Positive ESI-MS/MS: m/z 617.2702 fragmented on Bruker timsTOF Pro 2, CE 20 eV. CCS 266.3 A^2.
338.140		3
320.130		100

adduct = [2M+Na]+
formula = C15H23NO3S
rdbe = 5
